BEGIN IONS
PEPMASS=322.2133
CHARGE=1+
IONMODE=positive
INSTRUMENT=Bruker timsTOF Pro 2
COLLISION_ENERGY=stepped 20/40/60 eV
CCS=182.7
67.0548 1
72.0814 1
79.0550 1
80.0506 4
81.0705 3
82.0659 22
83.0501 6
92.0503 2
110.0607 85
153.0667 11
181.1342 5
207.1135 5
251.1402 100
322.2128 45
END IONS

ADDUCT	[M+H]+
NEUTRAL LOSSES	C4H9N (pyrrolidine) to 251.1402
FORMULA	C17H27N3O3
SMILES	O=C(NCC(c1ccco1)N1CCCC1)NC1CCC(O)CC1
